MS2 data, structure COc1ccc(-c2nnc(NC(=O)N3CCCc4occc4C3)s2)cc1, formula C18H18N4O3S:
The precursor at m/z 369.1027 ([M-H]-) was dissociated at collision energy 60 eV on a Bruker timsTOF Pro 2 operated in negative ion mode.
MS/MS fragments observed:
faint, <5%: [134.062 [C8H8NO-]	135.999	104.026]
moderate, 5-30%: [136.077 [C8H10NO-]]
intense, >30%: [204.079	118.030 [C7H4NO-]]
